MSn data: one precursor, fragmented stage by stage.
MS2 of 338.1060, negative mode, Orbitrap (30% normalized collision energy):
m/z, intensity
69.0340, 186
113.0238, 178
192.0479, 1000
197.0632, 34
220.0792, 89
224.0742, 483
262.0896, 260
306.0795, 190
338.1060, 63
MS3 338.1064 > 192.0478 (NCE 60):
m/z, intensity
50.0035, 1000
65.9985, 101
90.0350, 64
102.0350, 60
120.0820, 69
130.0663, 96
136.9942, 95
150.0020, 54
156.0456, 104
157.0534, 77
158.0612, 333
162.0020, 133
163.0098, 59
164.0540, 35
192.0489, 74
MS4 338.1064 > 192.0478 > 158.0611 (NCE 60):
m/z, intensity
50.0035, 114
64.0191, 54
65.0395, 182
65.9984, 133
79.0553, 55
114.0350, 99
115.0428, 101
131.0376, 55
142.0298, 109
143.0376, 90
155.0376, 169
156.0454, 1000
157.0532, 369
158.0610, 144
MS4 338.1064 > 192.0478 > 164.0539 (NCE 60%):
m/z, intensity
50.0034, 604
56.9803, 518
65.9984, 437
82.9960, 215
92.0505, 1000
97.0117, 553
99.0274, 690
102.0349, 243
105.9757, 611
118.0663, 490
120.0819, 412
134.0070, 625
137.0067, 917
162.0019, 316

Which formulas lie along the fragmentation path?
C16H20NO5S- -(C6H10O4)-> C10H10NOS- -(H2S)-> C10H8NO-
C16H20NO5S- -(C6H10O4)-> C10H10NOS- -(CO)-> C9H10NS-
Ionization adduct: [M-H]-. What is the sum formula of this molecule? C16H21NO5S. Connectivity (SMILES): COC(=O)c1c(NC(=O)CCCC(=O)O)sc2c1CCCCC2.
